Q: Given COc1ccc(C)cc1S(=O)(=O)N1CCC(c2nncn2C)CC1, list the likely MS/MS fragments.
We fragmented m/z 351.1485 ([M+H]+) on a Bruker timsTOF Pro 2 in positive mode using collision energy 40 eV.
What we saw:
abundant (>30%):
82.066 [C5H8N+] 84.056 [C3H6N3+] 91.055 [C7H7+] 93.070 [C7H9+] 110.072 [C5H8N3+] 229.076
less abundant (5-30%):
77.039 [C6H5+] 185.027 [C8H9O3S+]
CCS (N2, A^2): 179.8
